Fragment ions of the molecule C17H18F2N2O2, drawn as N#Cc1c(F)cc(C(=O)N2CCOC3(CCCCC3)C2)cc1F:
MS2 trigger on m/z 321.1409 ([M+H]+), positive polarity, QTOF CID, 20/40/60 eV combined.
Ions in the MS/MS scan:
strong (>30%): 95.0864 [C7H11+] 166.0129 321.1413 [C17H19F2N2O2+]
medium (5-30%): 93.0707 138.0158 [C7H2F2N+] 209.0528 [C10H7F2N2O+] 210.0390 227.0633 [C10H9F2N2O2+] 239.0630 [C11H9F2N2O2+]
weak (<5%): 88.0188
